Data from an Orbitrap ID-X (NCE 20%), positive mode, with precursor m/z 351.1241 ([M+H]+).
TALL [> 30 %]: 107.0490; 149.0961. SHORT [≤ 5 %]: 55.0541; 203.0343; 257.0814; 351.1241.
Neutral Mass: 350.1154
Formula: C21H18O5
Class: Phenylpropanoids and polyketides > Coumarins and derivatives > Furanocoumarins
Name: 5-(4-Phenoxybutoxy)psoralen
Smiles: O=c1ccc2c(OCCCCOc3ccccc3)c3ccoc3cc2o1
